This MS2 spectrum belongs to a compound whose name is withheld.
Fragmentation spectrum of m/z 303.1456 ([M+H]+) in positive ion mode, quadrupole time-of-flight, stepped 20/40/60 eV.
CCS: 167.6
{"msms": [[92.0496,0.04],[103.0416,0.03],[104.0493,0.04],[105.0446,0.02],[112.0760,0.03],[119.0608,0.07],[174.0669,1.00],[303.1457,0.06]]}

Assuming [M+H]+, subtracting the adduct gives 303.1456 - 1.0073 = 302.1383 Da for the neutral.
33 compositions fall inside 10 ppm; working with C15H18N4O3 (+1.4 ppm; RDBE 9).
Fragments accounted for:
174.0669 C9H8N3O+, loss of C6H11NO2
92.0496 C6H6N+, loss of C9H13N3O3
Portions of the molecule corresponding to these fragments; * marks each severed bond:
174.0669 *C(=O)c1cnn(C)c1-n1cccc1
This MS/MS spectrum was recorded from Cn1ncc(C(=O)NC2CCC(C(=O)O)C2)c1-n1cccc1, which has the formula C15H18N4O3.
